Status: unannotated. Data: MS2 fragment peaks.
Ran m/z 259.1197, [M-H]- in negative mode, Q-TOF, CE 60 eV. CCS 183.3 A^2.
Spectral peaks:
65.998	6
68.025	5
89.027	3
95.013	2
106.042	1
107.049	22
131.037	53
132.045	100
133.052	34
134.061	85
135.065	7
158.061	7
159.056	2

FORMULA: C13H16N4O2
NAME: N-[(4-ethoxy-3-methylphenyl)methyl]-1H-1,2,3-triazole-4-carboxamide
SMILES: N(Cc1ccc(OCC)c(C)c1)C(=O)c1c[nH]nn1
